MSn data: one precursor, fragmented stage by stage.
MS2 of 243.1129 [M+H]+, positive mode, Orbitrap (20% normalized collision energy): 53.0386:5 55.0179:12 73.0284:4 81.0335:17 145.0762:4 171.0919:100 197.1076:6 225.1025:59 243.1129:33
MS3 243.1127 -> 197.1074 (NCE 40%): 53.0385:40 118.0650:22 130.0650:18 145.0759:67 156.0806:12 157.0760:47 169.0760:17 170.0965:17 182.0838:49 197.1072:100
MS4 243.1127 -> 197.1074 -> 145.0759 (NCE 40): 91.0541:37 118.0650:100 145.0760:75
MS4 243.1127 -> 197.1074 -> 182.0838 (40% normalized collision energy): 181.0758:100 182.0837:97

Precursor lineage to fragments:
C14H15N2O2+ -(CH2O2)-> C13H13N2+ -(C4H4)-> C9H9N2+
C14H15N2O2+ -(CH2O2)-> C13H13N2+ -(CH3)-> C12H10N2+
Question: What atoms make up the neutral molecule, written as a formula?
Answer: C14H14N2O2
Question: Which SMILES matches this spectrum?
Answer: c1(-c2cnn(C3CCC3C(=O)O)c2)ccccc1
